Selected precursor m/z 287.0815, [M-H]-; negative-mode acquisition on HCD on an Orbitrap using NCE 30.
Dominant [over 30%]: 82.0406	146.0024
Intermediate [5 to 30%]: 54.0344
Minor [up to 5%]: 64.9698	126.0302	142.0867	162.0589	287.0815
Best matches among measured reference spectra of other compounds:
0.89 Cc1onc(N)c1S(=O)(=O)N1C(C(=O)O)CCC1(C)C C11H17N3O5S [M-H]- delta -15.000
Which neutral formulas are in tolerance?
C10H16N4O4S (-1.6 ppm), C8H10F2N8O2 (-2.4 ppm), C9H20O8S (+3.1 ppm), C18H12N2O2 (-3.8 ppm); 24 CHNOPSFCl formulas within 5 ppm
Give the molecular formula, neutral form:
C10H16N4O4S
Fragment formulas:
146.0024 C3H4N3O2S-; 82.0406 C3H4N3-; 54.0344 C3H4N-
Propose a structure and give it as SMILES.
n1cc(S(=O)(=O)N2CCC(C)(C)C2C(=O)O)n(C)n1
